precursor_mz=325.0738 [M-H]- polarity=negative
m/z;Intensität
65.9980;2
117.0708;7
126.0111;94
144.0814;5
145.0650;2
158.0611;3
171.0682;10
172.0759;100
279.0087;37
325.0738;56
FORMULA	C18H15ClN2O2
RDBE	12
GROUPS	amide; benzene ring; aryl chloride
SMILES	Cc1ccc(-c2cc(CC(=O)Nc3ccc(Cl)cc3)no2)cc1
INSTRUMENT	Orbitrap ID-X
COLLISION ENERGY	merged NCE 20/30/60
